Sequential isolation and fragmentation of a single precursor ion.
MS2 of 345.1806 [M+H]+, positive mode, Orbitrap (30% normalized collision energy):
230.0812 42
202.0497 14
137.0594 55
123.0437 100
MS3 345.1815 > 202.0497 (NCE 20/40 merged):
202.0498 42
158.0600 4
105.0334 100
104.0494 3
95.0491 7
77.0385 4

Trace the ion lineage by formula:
C19H25N2O4+ -(C8H17NO)-> C11H8NO3+
1. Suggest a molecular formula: C19H24N2O4
2. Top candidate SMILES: CCCc1occc1C(=O)N1CCN(C(=O)c2cc(C)oc2C)CC1
